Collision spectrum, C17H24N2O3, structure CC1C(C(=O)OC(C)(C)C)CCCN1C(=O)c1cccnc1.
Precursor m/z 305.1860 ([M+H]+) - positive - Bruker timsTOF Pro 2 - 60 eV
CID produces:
70.0651:3[C4H8N+] 78.0338:24[C5H4N+] 79.0540:3[C6H7+] 80.0494:53[C5H6N+] 81.0696:4[C6H9+] 82.0653:3[C5H8N+] 96.0814:7[C6H10N+] 98.0968:4[C6H12N+] 106.0290:12[C6H4NO+] 108.0448:100[C6H6NO+] 124.0758:4[C7H10NO+] 142.0868:5[C7H12NO2+]
CCS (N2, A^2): 181.5
